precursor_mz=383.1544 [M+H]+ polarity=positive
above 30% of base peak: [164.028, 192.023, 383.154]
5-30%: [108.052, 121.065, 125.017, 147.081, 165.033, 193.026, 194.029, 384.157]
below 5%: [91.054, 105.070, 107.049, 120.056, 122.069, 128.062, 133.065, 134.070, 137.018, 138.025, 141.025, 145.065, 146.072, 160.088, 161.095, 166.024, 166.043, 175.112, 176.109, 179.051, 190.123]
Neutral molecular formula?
C20H22N4O2S
Which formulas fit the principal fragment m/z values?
192.023 C8H6N3OS+; 175.112 C12H15O+; 164.028 C7H6N3S+; 147.081 C10H11O+; 133.065 C9H9O+; 125.017 C5H5N2S+; 121.065 C8H9O+; 91.054 C7H7+
Give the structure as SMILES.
COc1cccc(C2CCN(C(=O)c3cnc(-c4cnn(C)c4)s3)CC2)c1
Instrument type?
Bruker timsTOF Pro 2
CE:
stepped 20/40/60 eV
CCS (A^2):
204.6
